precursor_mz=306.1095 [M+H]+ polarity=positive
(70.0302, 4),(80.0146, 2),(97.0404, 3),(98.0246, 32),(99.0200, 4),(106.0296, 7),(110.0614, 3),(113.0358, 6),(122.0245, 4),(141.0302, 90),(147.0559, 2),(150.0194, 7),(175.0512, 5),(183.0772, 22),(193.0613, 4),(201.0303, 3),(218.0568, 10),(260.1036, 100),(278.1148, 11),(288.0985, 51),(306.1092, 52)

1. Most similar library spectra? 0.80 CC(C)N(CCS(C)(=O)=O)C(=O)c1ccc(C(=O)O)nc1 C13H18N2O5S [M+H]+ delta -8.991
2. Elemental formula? C14H15N3O5
3. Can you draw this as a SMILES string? CC(C)N1C(=O)CC(NC(=O)c2ccc(C(=O)O)nc2)C1=O
4. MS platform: Bruker timsTOF Pro 2
5. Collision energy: stepped 20/40/60 eV
6. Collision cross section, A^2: 181.7
